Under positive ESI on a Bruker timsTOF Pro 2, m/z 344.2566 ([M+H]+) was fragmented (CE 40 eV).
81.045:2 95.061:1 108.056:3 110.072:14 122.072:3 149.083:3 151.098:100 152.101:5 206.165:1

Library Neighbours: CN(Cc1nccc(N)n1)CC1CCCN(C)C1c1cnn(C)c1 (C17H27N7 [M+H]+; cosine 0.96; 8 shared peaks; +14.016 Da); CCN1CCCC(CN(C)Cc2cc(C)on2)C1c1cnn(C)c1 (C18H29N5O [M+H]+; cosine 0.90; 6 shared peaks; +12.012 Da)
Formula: C18H29N7
Precursor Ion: C18H30N7+
Fragments: 151.098 C7H11N4+; 122.072 C6H8N3+; 110.072 C5H8N3+; 108.056 C5H6N3+
Rdbe: 8
Smiles: CCN1CCCC(CN(C)Cc2nccc(N)n2)C1c1cnn(C)c1
